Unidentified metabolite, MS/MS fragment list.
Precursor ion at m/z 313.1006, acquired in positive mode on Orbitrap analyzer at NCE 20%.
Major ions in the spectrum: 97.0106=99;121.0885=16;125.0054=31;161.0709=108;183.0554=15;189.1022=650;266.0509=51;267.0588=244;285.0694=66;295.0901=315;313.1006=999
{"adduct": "[M+H]+", "neutral_mass": "312.0932", "precursor_ion": "C17H17N2O2S+", "formula": "C17H16N2O2S", "rdbe": "11", "smiles": "CCOc1ccc2cccc(NC(=O)Cc3cccs3)c2n1"}
